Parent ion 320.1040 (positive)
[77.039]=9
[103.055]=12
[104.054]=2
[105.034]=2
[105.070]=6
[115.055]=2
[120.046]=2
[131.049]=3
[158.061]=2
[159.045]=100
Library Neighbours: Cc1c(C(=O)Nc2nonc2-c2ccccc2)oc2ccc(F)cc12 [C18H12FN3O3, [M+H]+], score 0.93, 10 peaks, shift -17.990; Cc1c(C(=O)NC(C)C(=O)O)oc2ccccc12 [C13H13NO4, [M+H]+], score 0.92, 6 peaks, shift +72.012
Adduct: [M+H]+
Formula: C18H13N3O3
Smiles: Cc1c(C(=O)Nc2nonc2-c2ccccc2)oc2ccccc12
Name: 3-methyl-N-(4-phenyl-1,2,5-oxadiazol-3-yl)-1-benzofuran-2-carboxamide
Instrument: Bruker timsTOF Pro 2
Collision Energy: 40 eV
Ccs: 171.9
